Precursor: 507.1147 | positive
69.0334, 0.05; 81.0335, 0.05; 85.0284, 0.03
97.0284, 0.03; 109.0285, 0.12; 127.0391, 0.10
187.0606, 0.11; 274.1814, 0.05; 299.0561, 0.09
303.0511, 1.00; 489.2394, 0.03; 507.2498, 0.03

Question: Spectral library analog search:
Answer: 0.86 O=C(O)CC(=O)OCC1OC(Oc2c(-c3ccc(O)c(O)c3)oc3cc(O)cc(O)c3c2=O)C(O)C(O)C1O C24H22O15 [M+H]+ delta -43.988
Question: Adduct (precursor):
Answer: [M+H]+
Question: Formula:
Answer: C23H22O13
Question: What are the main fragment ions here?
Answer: 303.0511 C15H11O7+, 187.0606 C8H11O5+, 109.0285 C6H5O2+
Question: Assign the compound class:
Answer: Flavonoid glycosides
Question: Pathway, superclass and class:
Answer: Shikimates and Phenylpropanoids; Flavonoids; Flavonols
Question: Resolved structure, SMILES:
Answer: CC(=O)OCC1OC(Oc2c(-c3ccc(O)c(O)c3)oc3cc(O)cc(O)c3c2=O)C(O)C(O)C1O
Question: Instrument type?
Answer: Orbitrap ID-X
Question: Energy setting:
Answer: NCE 30
